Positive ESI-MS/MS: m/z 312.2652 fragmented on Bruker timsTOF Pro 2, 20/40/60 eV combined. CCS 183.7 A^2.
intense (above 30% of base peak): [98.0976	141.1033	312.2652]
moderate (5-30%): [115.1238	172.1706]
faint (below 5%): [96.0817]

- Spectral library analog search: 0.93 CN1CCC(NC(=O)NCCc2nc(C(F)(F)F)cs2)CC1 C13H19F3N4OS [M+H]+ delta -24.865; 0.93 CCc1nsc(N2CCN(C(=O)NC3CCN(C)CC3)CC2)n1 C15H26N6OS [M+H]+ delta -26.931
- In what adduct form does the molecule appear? [M+H]+
- Neutral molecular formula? C17H33N3O2
- Peak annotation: 172.1706 C10H22NO+; 141.1033 C7H13N2O+; 115.1238 C6H15N2+; 98.0976 C6H12N+
- Resolved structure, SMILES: CN1CCC(NC(=O)NCC2CCCOC2C(C)(C)C)CC1
